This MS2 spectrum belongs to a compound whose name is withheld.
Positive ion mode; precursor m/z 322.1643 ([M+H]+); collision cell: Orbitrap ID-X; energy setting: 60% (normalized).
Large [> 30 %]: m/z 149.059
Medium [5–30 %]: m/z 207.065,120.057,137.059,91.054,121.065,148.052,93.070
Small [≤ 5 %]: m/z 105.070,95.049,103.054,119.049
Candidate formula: C17H23NO5. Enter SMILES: C(Oc1c(C)cc(C(=O)NC(C)C2CCCO2)cc1C)C(=O)O.
